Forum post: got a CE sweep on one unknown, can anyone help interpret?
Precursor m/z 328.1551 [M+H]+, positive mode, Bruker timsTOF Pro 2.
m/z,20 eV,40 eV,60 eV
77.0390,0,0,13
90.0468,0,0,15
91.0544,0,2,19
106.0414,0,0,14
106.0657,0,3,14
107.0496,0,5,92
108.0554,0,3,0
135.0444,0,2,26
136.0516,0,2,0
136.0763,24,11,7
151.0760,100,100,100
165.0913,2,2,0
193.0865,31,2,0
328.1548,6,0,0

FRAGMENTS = 193.0865 C11H13O3+; 151.0760 C9H11O2+; 136.0763 C8H10NO+; 135.0444 C8H7O2+; 107.0496 C7H7O+; 106.0657 C7H8N+; 106.0414 C7H6O+; 91.0544 C7H7+
FORMULA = C19H21NO4
SMILES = COc1ccc(CCC(=O)N2CCOc3ccccc32)cc1OC
NAME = 1-(3,4-dihydro-2H-1,4-benzoxazin-4-yl)-3-(3,4-dimethoxyphenyl)propan-1-one
